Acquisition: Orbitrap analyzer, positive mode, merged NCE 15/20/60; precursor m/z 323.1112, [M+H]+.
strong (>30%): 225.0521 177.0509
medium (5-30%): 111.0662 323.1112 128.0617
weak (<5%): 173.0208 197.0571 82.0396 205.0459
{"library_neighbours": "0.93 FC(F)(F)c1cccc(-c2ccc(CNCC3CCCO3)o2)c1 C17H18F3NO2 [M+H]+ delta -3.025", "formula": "C15H13F3N4O", "precursor_ion": "C15H14F3N4O+", "fragments": "225.0521 C12H8F3O+; 177.0509 C11H7F2+; 111.0662 C4H7N4+", "smiles": "Cc1nc(NCc2ccc(-c3cccc(C(F)(F)F)c3)o2)n[nH]1"}
